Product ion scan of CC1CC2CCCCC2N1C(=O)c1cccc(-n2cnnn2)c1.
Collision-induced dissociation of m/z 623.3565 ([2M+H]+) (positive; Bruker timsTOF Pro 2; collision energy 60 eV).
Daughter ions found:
| mass/charge | Int. |
| ---: | ---: |
| 284.178 | 29 |
| 188.083 | 2 |
| 162.067 | 18 |
| 145.040 | 100 |
| 123.117 | 4 |
| 119.062 | 4 |
| 117.045 | 6 |
| 90.036 | 2 |
| 81.071 | 9 |
CCS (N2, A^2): 246.3
